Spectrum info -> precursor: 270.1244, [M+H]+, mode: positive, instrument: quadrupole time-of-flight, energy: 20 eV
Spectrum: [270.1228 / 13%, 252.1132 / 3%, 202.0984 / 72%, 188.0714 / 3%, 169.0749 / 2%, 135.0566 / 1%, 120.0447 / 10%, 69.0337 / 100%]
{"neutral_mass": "269.1164", "formula": "C15H15N3O2", "neutral_losses": "H2O (water) to 252.1132", "groups": "amide; benzene ring", "smiles": "O=C(Nc1ccccc1-c1nc(C2CC2)no1)C1CC1", "name": "N-[2-(3-cyclopropyl-1,2,4-oxadiazol-5-yl)phenyl]cyclopropanecarboxamide"}
